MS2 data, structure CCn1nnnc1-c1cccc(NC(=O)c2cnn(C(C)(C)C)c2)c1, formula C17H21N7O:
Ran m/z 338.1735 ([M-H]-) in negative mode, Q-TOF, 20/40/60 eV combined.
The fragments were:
strong (>30%): 338.174 [C17H20N7O-]
medium (5-30%): 104.039 123.093 [C7H11N2-] 131.051 158.036 188.097 [C9H10N5-] 267.123 280.117 281.132 310.171
weak (<5%): 171.045 223.048
